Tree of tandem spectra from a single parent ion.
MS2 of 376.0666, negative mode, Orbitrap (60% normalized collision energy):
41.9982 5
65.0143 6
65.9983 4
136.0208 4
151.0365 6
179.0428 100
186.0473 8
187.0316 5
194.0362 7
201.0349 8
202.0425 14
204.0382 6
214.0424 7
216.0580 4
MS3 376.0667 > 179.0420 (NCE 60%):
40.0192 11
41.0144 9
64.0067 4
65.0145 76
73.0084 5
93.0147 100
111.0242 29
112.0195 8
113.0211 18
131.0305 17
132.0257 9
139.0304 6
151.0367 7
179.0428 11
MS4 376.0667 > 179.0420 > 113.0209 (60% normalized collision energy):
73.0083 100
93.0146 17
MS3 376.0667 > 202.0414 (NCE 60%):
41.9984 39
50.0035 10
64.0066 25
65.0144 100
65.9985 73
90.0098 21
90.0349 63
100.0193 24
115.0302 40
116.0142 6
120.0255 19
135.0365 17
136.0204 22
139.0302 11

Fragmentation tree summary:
C18H13ClF2N3O2- -(C9H8ClNO2)-> C9H5F2N2- -(C3H2N2)-> C6H3F2-
adduct: [M-H]-
formula: C18H14ClF2N3O2
smiles: O=C(NCC(O)c1cccc(Cl)c1)c1cn[nH]c1-c1c(F)cccc1F
